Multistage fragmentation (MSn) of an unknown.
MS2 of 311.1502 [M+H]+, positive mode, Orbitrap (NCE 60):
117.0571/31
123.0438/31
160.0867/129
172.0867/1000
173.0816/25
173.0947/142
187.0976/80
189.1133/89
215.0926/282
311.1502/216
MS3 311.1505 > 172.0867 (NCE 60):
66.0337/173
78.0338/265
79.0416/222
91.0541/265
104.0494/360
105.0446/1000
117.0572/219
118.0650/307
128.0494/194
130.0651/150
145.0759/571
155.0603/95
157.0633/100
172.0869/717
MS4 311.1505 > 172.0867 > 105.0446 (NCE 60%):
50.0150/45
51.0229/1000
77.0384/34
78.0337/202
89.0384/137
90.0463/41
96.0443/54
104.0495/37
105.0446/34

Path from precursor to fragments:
C17H19N4O2+ -(C7H9NO2)-> C10H10N3+
FORMULA: C17H18N4O2
SMILES: Cc1cc(C(=O)NCc2cc(-c3ccncc3)nn2C)c(C)o1
